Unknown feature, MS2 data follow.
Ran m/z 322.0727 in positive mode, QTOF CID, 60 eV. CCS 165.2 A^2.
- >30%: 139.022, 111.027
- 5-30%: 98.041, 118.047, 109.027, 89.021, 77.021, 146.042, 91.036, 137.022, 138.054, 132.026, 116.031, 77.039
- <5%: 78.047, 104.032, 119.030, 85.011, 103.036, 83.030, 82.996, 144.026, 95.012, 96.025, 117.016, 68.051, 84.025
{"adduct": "[M+H]+", "formula": "C13H14F3NO3S", "smiles": "Cc1scc(C(=O)N2CCC(C(=O)O)(C(F)(F)F)C2)c1C"}
